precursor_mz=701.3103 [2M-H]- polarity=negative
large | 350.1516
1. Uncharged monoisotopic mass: 351.1583
2. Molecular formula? C20H21N3O3
3. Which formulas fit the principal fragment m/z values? 350.1516 C20H20N3O3-
4. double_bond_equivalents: 12
5. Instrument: Bruker timsTOF Pro 2
6. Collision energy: 20 eV
7. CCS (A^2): 258.0
